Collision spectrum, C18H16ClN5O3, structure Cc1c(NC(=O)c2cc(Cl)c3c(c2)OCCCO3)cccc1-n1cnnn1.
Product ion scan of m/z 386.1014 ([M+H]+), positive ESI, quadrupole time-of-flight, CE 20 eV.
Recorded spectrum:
(131.061,0.06), (146.072,0.25), (174.066,0.41), (211.016,1.00) [C10H8ClO3+], (358.096,0.28), (386.103,0.11) [C18H17ClN5O3+]
CCS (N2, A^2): 205.1
